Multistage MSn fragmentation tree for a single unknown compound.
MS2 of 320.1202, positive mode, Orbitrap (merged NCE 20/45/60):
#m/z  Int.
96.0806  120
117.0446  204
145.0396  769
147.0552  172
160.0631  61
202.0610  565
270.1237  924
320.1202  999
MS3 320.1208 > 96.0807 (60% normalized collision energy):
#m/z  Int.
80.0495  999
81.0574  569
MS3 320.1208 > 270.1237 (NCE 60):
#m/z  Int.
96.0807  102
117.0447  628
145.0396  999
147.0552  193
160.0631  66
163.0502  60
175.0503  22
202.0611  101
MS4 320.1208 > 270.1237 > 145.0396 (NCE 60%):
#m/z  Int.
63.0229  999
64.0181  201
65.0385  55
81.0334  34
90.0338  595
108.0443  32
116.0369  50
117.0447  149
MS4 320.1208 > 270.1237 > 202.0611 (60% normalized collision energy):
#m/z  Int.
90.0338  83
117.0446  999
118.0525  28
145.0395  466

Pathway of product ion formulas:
C16H16F2N3O2+ -(C10H6F2N2O2)-> C6H10N+
C16H16F2N3O2+ -(CF2)-> C15H16N3O2+ -(C7H11NO)-> C8H5N2O+
C16H16F2N3O2+ -(CF2)-> C15H16N3O2+ -(C5H8)-> C10H8N3O2+
1. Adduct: [M+H]+
2. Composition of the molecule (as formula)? C16H15F2N3O2
3. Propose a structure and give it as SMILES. c12cnccc1cc(C(=O)N1CCC3(CC1)CC3(F)F)[nH]c2=O
4. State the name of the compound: 3-{1,1-difluoro-6-azaspiro[2.5]octane-6-carbonyl}-2,7-naphthyridin-1-ol
